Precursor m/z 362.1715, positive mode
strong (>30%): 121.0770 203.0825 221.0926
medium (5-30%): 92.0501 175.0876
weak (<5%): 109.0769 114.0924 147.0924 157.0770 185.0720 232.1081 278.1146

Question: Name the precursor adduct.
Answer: [M+H]+
Question: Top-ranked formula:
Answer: C18H23N3O5
Question: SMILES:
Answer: O=C(O)CN(C(=O)C1CC(=O)N(Cc2ccccn2)C1)C1CCOCC1
Question: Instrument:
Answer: Bruker timsTOF Pro 2
Question: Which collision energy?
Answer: 40 eV
Question: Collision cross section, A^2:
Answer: 184.5
